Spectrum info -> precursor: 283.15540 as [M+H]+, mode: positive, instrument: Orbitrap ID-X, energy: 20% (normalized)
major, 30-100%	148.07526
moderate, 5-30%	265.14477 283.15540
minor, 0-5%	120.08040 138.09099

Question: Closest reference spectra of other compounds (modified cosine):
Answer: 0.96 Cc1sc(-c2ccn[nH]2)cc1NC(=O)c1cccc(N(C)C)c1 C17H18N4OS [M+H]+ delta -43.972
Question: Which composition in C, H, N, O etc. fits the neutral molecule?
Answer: C16H18N4O
Question: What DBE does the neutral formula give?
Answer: 10
Question: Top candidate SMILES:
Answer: n1ccnc(C2CC2)c1NC(=O)c1cccc(N(C)C)c1
